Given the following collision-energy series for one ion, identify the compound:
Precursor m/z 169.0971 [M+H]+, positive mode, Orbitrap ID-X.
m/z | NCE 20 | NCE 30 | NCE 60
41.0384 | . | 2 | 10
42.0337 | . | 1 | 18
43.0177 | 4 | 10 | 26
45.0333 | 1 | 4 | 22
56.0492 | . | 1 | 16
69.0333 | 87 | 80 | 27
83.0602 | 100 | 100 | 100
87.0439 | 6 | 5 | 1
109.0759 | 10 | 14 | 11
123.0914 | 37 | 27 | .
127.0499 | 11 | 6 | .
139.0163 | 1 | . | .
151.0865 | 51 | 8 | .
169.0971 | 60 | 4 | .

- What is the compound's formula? C8H12N2O2
- Putative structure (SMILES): Cc1ccn(CC(C)C(=O)O)n1
- Substance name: 2-Methyl-3-(3-methyl-pyrazol-1-yl)-propionic acid
